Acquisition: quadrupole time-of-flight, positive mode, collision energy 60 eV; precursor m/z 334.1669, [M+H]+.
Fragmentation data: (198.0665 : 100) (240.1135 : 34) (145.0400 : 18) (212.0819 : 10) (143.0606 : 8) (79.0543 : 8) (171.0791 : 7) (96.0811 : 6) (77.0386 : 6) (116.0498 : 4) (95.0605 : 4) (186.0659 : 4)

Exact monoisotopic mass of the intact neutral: 333.1590. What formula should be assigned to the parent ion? C19H20N5O+. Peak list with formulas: 240.1135 C14H14N3O+; 212.0819 C12H10N3O+; 198.0665 C11H8N3O+. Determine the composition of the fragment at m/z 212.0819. C12H10N3O+. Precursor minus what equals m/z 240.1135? C5H6N2. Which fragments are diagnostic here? 77.0386 = phenyl. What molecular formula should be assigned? C19H19N5O. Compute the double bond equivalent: 13. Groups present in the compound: amide, benzene ring, imidazole. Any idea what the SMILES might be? Cc1ccc(C(=O)Nc2ccccc2-c2ncc3n2CCCC3)nn1. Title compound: N-(2-{5H,6H,7H,8H-imidazo[1,5-a]pyridin-3-yl}phenyl)-6-methylpyridazine-3-carboxamide.
